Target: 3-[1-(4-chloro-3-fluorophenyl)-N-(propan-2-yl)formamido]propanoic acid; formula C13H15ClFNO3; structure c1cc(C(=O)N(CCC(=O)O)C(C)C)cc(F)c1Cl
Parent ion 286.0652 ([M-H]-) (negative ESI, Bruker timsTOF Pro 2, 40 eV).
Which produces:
m/z;интенсивность;отнесение
128.9909;100;C6H3ClF-
108.9852;33;C6H2Cl-
214.0437;6;C10H10ClFNO-
CCS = 166.1
